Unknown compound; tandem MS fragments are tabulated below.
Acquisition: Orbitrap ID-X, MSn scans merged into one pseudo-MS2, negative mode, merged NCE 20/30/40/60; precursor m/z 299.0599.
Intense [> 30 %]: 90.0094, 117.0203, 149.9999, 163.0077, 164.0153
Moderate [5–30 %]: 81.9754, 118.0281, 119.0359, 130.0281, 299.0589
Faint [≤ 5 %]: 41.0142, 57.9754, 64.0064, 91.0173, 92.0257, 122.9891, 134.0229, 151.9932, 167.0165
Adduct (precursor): [M-H]-
Monoisotopic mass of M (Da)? 300.0681
Elemental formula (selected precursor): C14H11N4O2S-
Which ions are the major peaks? 163.0077 C6H3N4S-, 149.9999 C5H2N4S-, 119.0359 C5H3N4-, 118.0281 C5H2N4-, 117.0203 C5HN4-
Which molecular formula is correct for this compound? C14H12N4O2S
SMILES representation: COc1ccc(C(=O)CSc2ncnc3nc[nH]c23)cc1
Give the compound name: 1-(4-methoxyphenyl)-2-(7H-purin-6-ylsulfanyl)ethanone
